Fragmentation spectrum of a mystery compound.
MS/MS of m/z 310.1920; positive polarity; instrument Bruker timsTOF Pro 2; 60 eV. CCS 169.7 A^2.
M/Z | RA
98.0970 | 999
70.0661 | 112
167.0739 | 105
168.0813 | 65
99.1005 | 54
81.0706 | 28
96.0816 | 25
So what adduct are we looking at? [M+H]+. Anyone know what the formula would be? C19H23N3O. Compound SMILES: CC1(C(=O)NCc2cccc(-c3ccccn3)c2)CCCCN1.
